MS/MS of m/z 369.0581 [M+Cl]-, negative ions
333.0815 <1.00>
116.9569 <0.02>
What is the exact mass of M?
334.0888
Candidate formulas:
C9H18Cl2F2N6O (-0.1 ppm), C10H15F5N4OS (+0.1 ppm), C10H10N10O4 (+0.1 ppm), C18H14N4OS (-0.4 ppm), C19H20Cl2O (-1.3 ppm); 43 CHNOPSFCl formulas within 5 ppm
Which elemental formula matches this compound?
C18H14N4OS
Which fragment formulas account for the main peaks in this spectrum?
333.0815 C18H13N4OS-
Number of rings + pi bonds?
14
Annotated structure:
N(C(=O)c1ccnn1C)c1ccc(-c2nc3ccccc3s2)cc1
Instrument:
Orbitrap ID-X
Energy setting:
NCE 20%
